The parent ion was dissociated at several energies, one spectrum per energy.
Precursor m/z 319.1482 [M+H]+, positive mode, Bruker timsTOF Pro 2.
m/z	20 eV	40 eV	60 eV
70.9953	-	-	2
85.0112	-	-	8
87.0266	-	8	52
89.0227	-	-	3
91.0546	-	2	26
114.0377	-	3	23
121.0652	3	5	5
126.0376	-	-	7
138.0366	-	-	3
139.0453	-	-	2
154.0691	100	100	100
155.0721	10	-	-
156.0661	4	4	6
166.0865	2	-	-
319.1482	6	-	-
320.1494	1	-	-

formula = C17H22N2O2S
smiles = COc1ccccc1CC(=O)NC(C)(C)c1nc(C)c(C)s1
